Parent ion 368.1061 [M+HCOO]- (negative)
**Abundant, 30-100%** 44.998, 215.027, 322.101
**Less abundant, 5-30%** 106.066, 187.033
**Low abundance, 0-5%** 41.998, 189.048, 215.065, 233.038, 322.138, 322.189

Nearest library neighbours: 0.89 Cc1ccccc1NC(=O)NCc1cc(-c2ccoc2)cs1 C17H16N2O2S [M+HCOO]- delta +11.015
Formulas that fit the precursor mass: C12H20Cl2FN5 (-0.3 ppm), C18H14FN3O2 (+2.8 ppm), C8H21ClF2N5O2P (-3.2 ppm), C10H18F5N3OS (-3.6 ppm), C18H17N3OS (-4.1 ppm); 28 CHNOPSFCl formulas within 5 ppm
Molecular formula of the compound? C18H17N3OS
Which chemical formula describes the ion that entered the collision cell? C19H18N3O3S-
What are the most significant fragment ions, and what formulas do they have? 322.101 C18H16N3OS-; 215.027 C11H7N2OS-; 189.048 C10H9N2S-; 187.033 C10H7N2S-; 106.066 C7H8N-
What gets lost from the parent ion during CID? CH2O2 (formic acid from the adduct) to 322.101
What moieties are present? urea; benzene ring; pyridine; thiophene
SMILES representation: Cc1cccc(NC(=O)NCc2cncc(-c3ccsc3)c2)c1
Instrument: Orbitrap ID-X
Collision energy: NCE 20
